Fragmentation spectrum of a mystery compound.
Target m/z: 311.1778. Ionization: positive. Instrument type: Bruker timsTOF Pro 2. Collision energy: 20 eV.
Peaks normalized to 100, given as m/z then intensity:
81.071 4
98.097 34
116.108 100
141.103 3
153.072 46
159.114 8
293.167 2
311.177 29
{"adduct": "[M+H]+", "formula": "C16H23FN2O3", "groups": "alcohol; methoxy; urea; benzene ring; aryl fluoride", "name": "3-[1-(2-fluoro-6-methoxyphenyl)ethyl]-1-(2-hydroxycyclohexyl)urea", "smiles": "COc1cccc(F)c1C(C)NC(=O)NC1CCCCC1O"}
